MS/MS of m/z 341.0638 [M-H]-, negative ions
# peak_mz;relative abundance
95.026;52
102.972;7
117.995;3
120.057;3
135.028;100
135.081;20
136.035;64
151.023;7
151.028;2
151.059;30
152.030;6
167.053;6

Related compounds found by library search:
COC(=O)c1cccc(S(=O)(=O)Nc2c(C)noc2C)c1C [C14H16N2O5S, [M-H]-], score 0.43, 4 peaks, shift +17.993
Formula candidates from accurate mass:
C14H18N2O4S2 (+0.8 ppm), C22H14O2S (-1.1 ppm), C13H14N2O9 (+3.4 ppm), C19H16Cl2N2 (+5.9 ppm), C12H21ClFN2O2PS (-6.8 ppm); 111 CHNOPSFCl formulas within 10 ppm
Composition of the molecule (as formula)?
C14H18N2O4S2
Candidate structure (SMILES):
c1cc(C(C)C)ccc1S(=O)Cc1nc(CS(C)(=O)=O)no1
MS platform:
Bruker timsTOF Pro 2
Collision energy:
60 eV
CCS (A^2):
184.0
